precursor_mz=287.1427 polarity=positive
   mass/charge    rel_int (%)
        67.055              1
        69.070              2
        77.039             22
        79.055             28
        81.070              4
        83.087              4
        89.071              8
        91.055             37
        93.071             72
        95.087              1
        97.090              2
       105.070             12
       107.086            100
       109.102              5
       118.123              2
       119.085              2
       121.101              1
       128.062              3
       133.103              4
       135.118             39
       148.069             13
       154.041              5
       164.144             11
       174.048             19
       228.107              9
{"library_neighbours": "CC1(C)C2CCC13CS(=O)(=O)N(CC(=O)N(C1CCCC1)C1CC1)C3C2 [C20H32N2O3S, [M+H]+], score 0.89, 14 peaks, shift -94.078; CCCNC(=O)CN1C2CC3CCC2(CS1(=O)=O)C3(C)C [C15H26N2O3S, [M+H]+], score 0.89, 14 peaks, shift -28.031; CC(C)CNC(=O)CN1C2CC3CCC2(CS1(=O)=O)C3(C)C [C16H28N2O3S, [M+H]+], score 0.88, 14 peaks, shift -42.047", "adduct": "[M+H]+", "formula": "C13H22N2O3S", "smiles": "CNC(=O)CN1C2CC3CCC2(CS1(=O)=O)C3(C)C", "instrument": "Bruker timsTOF Pro 2", "collision_energy": "40 eV", "ccs": "161.8"}
